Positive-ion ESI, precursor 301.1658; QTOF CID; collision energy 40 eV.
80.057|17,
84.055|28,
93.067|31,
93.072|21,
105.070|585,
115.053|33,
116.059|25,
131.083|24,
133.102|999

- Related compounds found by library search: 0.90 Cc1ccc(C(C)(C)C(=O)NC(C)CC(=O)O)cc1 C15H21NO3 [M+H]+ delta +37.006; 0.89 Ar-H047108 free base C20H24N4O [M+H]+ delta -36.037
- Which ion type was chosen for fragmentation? [M+H]+
- Deduce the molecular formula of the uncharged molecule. C16H20N4O2
- Annotate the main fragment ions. 133.102 C10H13+; 115.053 C9H7+
- What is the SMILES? Cc1ccc(C(C)(C)C(=O)NCC(=O)Nc2cn[nH]c2)cc1
